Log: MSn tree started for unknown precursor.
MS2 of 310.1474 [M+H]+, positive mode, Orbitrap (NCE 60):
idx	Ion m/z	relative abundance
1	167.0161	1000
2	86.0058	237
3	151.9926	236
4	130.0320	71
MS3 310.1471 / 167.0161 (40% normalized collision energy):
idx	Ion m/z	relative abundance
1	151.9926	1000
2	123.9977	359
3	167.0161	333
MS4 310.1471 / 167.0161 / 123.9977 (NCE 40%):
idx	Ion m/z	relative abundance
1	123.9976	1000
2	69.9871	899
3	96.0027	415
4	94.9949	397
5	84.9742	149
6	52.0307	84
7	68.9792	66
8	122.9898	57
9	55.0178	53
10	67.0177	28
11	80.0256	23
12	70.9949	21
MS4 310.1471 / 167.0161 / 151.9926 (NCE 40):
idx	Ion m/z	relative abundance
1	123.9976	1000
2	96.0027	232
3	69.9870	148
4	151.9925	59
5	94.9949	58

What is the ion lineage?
C16H24NO3S+, minus C8H17NO gives C8H7O2S+, minus C2H3O gives C6H4OS+
C16H24NO3S+, minus C8H17NO gives C8H7O2S+, minus CH3 gives C7H4O2S+
FORMULA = C16H23NO3S
SMILES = CCCCOc1ccc(C(=S)N2CCOCC2)cc1OC
